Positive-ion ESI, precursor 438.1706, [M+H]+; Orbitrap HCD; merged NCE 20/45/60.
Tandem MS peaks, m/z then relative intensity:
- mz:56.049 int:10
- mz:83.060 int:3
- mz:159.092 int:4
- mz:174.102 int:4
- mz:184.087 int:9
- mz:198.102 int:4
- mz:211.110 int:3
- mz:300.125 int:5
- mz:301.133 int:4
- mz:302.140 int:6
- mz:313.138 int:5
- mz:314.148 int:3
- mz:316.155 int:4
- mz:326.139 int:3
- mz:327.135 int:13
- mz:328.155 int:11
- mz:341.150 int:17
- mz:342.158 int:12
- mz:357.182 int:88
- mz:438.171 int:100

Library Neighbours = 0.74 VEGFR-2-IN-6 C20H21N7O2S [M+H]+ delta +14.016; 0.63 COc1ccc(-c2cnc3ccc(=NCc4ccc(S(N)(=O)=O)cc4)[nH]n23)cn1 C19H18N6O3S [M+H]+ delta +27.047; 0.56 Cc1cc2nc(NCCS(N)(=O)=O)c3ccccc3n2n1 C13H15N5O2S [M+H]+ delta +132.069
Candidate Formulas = C21H23N7O2S (-0.2 ppm), C18H32NO7PS (-0.9 ppm), C16H33ClFNO7S (-3.9 ppm); 94 CHNOPSFCl formulas within 5 ppm
Formula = C21H23N7O2S
Fragments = 357.182 C21H21N6+, 342.158 C20H18N6+, 341.150 C20H17N6+, 198.102 C12H12N3+, 184.087 C11H10N3+, 174.102 C10H12N3+, 159.092 C10H11N2+
Class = Organic nitrogen compounds > Organonitrogen compounds > Amines
Name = Pazopanib
Smiles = Cc1ccc(Nc2nccc(N(C)c3ccc4c(C)n(C)nc4c3)n2)cc1S(N)(=O)=O
